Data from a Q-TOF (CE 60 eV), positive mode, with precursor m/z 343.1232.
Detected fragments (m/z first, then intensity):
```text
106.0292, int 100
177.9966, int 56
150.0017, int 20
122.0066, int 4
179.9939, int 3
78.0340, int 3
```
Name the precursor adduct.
[M+H]+
Formula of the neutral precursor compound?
C17H18N4O2S
Any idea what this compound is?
2-(furan-2-yl)-4-{2-[(4-methyl-1H-pyrazol-1-yl)methyl]pyrrolidine-1-carbonyl}-1,3-thiazole
Top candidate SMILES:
c1nn(CC2CCCN2C(=O)c2csc(-c3ccco3)n2)cc1C
